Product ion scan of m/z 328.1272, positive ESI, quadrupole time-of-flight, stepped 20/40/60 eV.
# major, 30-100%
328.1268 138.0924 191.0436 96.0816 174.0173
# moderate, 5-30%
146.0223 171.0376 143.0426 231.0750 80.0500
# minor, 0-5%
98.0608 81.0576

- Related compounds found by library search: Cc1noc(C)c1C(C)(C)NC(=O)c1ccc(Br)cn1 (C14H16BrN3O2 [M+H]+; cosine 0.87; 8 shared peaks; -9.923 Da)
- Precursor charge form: [M+H]+
- Elemental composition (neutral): C15H16F3N3O2
- Note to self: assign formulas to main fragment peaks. 231.0750 C10H10F3N2O+; 191.0436 C7H6F3N2O+; 174.0173 C7H3F3NO+; 146.0223 C6H3F3N+; 96.0816 C6H10N+
- What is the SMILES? Cc1noc(C)c1C(C)(C)NC(=O)c1ccc(C(F)(F)F)nc1
